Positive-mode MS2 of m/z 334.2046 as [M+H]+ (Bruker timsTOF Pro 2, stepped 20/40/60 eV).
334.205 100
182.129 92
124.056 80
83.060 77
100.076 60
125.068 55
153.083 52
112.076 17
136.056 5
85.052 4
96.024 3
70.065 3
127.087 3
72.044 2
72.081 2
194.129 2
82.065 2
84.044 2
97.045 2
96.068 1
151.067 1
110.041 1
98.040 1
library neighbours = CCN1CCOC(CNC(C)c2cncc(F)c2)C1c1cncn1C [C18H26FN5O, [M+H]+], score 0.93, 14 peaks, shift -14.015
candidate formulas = C9H26ClF2N9 (+1.6 ppm), C17H24FN5O (+2.5 ppm), C17H32FNS2 (+3.9 ppm), C19H27NO4 (+9.9 ppm); 18 CHNOPSFCl formulas within 10 ppm
formula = C17H24FN5O
fragments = 182.129 C9H16N3O+; 153.083 C8H10FN2+; 136.056 C8H7FN+; 124.056 C7H7FN+; 112.076 C6H10NO+; 100.076 C5H10NO+; 96.024 C5H3FN+; 83.060 C4H7N2+
smiles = CC(NCC1OCCN(C)C1c1cncn1C)c1cncc(F)c1
